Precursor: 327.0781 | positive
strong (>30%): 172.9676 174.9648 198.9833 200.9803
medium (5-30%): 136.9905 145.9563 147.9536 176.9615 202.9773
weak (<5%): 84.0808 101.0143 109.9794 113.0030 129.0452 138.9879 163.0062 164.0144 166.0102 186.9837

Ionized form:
[M+H]+
Elemental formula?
C14H16Cl2N4O
Major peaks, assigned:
198.9833 C8H5Cl2N2+, 129.0452 C8H5N2+, 84.0808 C5H10N+
Diagnostic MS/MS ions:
84.0808 = tetrahydropyridinium (piperidine type)
Structural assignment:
NC(=O)C1CCCCN1Cc1cn2cc(Cl)cc(Cl)c2n1
What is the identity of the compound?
1-({6,8-dichloroimidazo[1,2-a]pyridin-2-yl}methyl)piperidine-2-carboxamide
Instrument:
Bruker timsTOF Pro 2
Energy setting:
60 eV
CCS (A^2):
169.5
